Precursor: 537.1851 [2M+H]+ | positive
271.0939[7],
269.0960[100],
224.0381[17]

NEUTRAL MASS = 268.0882
FORMULA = C12H16N2O3S
FRAGMENTS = 224.0381 C10H10NO3S+
SMILES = CN(C)C(=O)c1ccc(N2CCCS2(=O)=O)cc1
INSTRUMENT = Bruker timsTOF Pro 2
COLLISION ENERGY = 40 eV
CCS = 212.6
